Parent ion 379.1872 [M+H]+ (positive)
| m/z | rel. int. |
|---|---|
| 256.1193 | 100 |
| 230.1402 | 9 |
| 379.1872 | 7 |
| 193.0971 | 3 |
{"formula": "C20H22N6O2", "precursor_ion": "C20H23N6O2+", "groups": "methoxy, urea, benzene ring, pyrazole", "smiles": "COc1ccccc1NC(=O)NCCn1nc(-c2cnccn2)cc1C1CC1", "instrument": "Orbitrap ID-X", "collision_energy": "NCE 15"}
